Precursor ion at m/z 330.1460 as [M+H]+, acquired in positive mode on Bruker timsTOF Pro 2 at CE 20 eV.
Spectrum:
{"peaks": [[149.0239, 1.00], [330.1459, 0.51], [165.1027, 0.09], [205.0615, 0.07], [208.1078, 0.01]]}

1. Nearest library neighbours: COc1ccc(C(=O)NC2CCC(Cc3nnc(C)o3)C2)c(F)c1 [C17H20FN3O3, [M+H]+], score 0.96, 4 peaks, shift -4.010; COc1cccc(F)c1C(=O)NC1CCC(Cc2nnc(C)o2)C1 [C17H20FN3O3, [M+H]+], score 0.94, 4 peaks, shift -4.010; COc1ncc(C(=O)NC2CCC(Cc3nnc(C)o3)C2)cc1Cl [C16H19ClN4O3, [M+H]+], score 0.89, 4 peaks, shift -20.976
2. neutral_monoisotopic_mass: 329.1376
3. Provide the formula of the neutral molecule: C17H19N3O4
4. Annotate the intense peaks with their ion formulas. 165.1027 C9H13N2O+, 149.0239 C8H5O3+
5. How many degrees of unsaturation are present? 10
6. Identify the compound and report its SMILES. Cc1nnc(CC2CCC(NC(=O)c3ccc4c(c3)OCO4)C2)o1
